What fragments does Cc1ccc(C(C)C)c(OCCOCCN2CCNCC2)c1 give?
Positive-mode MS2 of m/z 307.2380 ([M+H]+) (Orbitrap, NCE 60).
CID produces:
strong (>30%): 56.0492 [C3H6N+] 58.0648 [C3H8N+] 70.0647 [C4H8N+] 84.0678 [C4H8N2+] 84.0803 [C5H10N+] 113.1068 [C6H13N2+]
medium (5-30%): 44.0493 [C2H6N+] 99.0912 [C5H11N2+]
